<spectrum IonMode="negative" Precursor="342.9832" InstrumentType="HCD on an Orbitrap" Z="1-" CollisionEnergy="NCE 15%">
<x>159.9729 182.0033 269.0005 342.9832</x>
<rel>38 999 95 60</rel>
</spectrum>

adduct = [M-H]-
formula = C12H10Cl2N4O2S
precursor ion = C12H9Cl2N4O2S-
groups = amide; thioether; benzene ring; aryl chloride
smiles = Cc1n[nH]c(SCC(=O)Nc2c(Cl)cccc2Cl)nc1=O
